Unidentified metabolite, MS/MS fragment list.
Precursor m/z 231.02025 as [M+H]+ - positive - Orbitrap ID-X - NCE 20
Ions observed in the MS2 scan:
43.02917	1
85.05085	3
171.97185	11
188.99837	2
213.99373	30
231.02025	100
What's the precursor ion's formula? C8H9Cl2N4+. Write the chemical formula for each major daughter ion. 213.99373 C8H6Cl2N3+, 171.97185 C7H4Cl2N+, 85.05085 C2H5N4+. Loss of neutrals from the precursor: H3N (ammonia) to 213.99373. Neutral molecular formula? C8H8Cl2N4. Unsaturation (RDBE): 6. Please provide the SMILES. NC(N)=NN=Cc1cccc(Cl)c1Cl.
